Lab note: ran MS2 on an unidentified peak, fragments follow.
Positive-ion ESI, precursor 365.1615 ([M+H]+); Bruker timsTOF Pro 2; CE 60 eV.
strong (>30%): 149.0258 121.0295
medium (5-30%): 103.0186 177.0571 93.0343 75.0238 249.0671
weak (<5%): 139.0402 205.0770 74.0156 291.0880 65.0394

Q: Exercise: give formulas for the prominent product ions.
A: 177.0571 C13H7N+; 121.0295 C7H5O2+; 103.0186 C7H3O+; 93.0343 C6H5O+; 75.0238 C6H3+
Q: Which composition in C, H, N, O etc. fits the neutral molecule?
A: C20H20N4O3
Q: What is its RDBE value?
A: 13
Q: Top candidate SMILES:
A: CCOC(=O)c1ccc(C(=O)Nc2ccccc2-c2nc(CC)n[nH]2)cc1
